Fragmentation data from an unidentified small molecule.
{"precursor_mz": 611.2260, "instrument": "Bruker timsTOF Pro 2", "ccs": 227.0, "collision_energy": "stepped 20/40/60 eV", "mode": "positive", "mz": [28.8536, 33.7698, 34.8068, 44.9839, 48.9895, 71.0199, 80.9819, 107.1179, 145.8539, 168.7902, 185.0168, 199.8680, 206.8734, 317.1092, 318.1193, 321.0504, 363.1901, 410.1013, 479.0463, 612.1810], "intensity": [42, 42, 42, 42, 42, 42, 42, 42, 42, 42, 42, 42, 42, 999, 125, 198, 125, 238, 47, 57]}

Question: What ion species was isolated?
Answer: [2M+Na]+
Question: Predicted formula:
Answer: C12H17F3N2O3
Question: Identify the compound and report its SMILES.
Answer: COC1(C(=O)N2CC(C(N)=O)C(C(F)(F)F)C2)CCC1
Question: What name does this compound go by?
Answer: (3S,4S)-1-(1-methoxycyclobutanecarbonyl)-4-(trifluoromethyl)pyrrolidine-3-carboxamide
